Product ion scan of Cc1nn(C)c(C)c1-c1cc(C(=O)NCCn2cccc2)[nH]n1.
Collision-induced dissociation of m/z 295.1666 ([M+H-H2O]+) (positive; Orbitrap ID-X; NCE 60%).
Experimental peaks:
major | 67.054 94.065 [C6H8N+] 96.044
